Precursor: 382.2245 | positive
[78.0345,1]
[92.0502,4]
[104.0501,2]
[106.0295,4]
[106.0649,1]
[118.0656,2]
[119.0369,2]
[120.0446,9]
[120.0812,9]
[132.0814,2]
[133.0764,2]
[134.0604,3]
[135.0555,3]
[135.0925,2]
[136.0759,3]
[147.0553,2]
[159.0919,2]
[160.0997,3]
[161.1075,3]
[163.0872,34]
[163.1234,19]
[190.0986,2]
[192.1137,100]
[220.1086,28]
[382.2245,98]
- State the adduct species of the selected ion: [M+H]+
- Composition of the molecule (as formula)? C21H27N5O2
- Which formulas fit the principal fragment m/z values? 220.1086 C11H14N3O2+; 192.1137 C10H14N3O+; 163.1234 C10H15N2+; 163.0872 C9H11N2O+; 120.0812 C8H10N+; 120.0446 C7H6NO+; 106.0295 C6H4NO+; 92.0502 C6H6N+
- What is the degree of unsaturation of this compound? 11
- Resolved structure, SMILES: CN(C)Cc1ccc(C(=O)NCC(=O)N2CCN(c3ccccc3)CC2)cn1
- MS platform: Bruker timsTOF Pro 2
- Energy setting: stepped 20/40/60 eV
- CCS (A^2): 215.2
